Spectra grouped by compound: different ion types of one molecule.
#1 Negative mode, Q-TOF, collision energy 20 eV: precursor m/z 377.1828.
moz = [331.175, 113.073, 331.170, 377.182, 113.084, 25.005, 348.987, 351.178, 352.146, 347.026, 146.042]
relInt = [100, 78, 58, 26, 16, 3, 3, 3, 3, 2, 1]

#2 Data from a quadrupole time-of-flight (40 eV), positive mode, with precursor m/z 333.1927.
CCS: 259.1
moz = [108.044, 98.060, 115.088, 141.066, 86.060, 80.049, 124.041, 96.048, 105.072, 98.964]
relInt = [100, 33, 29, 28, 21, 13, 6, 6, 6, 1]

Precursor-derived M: 332.1846 from 377.1828 as [M+HCOO]-; 332.1854 from 333.1927 as [M+H]+.
1. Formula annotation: C17H24N4O3
2. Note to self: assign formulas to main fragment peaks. from the [M+HCOO]- precursor, 331.175 C17H23N4O3-; 113.073 C5H9N2O-
3. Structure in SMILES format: C1CCC(Oc2ncccc2CNC(=O)N2CCC(C(N)=O)C2)C1
